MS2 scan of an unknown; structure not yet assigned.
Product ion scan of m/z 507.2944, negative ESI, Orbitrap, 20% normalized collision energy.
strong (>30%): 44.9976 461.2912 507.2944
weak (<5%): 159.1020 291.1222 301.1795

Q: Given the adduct [M+HCOO]-, what is the neutral mass? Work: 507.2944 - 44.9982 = 462.2962 Da.
Of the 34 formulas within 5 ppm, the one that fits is C27H42O6 (-4.2 ppm, RDBE 7).
Interpreting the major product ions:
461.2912 C27H41O6-, loss of formic acid from the adduct (CH2O2)
301.1795 C19H25O3-, loss of C9H18O5
159.1020 C8H15O3-, loss of C20H28O5
npclassifier: Terpenoids / Steroids
It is Podecdysone B, C27H42O6; SMILES string C(C)(O)(C(O)CCC(C)(C)O)C1CC=C2C3=C(CCC21C)C1(C)CC(O)C(O)CC1C(=O)C3.
Stereochemical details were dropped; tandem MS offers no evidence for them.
